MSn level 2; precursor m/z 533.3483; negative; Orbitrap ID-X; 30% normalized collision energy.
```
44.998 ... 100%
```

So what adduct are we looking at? [M+HCOO]-. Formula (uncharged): C30H48O5. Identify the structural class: Lipids and lipid-like molecules > Prenol lipids > Triterpenoids. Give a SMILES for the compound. CC1CC(C(O)C(C)(C)O)OC2CC3(C)C(=C12)CC(O)C1C2(C)CCC(=O)C(C)(C)C2CCC13C. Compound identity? alisol F.
